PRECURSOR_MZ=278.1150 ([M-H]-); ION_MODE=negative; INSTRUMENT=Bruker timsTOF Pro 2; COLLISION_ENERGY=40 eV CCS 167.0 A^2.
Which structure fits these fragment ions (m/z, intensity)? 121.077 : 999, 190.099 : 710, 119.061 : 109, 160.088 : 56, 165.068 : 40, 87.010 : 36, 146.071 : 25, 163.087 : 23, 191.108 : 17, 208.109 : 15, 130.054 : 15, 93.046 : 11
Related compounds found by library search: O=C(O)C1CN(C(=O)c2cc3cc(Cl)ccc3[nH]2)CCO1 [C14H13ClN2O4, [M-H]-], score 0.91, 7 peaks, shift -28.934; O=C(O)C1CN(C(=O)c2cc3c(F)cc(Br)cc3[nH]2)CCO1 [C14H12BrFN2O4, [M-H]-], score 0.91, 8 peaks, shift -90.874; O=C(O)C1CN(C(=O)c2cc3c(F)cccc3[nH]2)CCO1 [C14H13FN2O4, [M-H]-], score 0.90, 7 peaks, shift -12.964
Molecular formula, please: C13H17N3O4
Determine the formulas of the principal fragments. 190.099 C10H12N3O-; 165.068 C8H9N2O2-; 160.088 C9H10N3-; 121.077 C7H9N2-; 119.061 C7H7N2-
Which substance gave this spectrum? 4-(4,5,6,7-tetrahydro-1H-indazole-3-carbonyl)morpholine-2-carboxylic acid
Proposed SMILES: c12c(C(=O)N3CCOC(C(=O)O)C3)n[nH]c1CCCC2
